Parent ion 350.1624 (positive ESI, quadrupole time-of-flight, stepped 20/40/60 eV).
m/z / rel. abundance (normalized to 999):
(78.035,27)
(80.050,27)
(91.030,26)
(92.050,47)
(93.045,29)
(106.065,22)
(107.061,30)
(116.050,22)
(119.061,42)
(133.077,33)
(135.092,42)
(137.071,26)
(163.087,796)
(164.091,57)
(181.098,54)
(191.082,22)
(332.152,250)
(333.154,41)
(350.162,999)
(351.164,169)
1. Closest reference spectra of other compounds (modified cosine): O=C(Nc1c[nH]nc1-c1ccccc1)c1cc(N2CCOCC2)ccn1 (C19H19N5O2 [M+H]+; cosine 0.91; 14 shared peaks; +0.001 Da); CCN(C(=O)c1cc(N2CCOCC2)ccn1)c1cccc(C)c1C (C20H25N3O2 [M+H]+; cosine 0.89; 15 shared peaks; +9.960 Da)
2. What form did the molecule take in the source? [M+H]+
3. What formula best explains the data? C19H19N5O2
4. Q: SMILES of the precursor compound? c1cc(-c2cc[nH]n2)ccc1NC(=O)c1cc(N2CCOCC2)ccn1
